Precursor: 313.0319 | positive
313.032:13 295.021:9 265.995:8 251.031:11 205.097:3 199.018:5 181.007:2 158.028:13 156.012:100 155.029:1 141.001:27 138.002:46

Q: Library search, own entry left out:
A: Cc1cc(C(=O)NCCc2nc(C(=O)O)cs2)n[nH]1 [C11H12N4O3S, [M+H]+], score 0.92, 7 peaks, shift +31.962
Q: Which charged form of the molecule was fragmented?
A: [M+H]+
Q: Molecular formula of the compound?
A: C12H12N2O4S2
Q: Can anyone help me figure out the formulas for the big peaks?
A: 295.021 C12H11N2O3S2+, 265.995 C11H8NO3S2+, 251.031 C11H11N2OS2+, 199.018 C7H7N2O3S+, 158.028 C6H8NO2S+, 156.012 C6H6NO2S+, 141.001 C6H5O2S+, 138.002 C6H4NOS+
Q: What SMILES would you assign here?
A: COc1csc(C(=O)NCCc2nc(C(=O)O)cs2)c1
Q: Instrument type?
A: Bruker timsTOF Pro 2
Q: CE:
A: 20 eV
Q: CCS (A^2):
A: 168.9
